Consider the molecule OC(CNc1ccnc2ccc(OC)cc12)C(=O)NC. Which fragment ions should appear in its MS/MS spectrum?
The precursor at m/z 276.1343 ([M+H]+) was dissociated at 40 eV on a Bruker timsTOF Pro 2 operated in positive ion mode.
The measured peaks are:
high [30-100%] at m/z 217.0980, 187.0873, 173.0716.
mid [5-30%] at m/z 160.0735, 156.0690, 145.0765, 144.0689.
low [0-5%] at m/z 202.0744, 185.0714, 175.0866, 172.0643, 159.0684, 146.0841.
CCS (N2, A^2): 162.0
